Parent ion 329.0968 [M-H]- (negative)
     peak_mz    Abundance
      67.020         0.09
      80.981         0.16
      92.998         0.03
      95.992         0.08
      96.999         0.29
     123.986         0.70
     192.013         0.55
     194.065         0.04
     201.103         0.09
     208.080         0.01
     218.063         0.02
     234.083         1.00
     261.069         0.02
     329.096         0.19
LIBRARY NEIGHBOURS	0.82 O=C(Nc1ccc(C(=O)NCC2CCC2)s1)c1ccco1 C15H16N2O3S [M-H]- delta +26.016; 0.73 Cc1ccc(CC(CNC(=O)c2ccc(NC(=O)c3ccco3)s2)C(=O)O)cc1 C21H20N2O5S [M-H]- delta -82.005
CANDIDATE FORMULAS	C17H18N2O3S (+0.8 ppm), C14H16F6O2 (-4.2 ppm), C15H23O4PS (-4.2 ppm), C17H15FN2O4 (+7.5 ppm), C12H24FO5PS (-7.7 ppm); 73 CHNOPSFCl formulas within 10 ppm
FORMULA	C17H18N2O3S
RDBE	10
SMILES	O=C(Nc1ccc(C(=O)NC(C2CC2)C2CC2)s1)c1ccco1
INSTRUMENT	Bruker timsTOF Pro 2
COLLISION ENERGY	40 eV
CCS	187.8
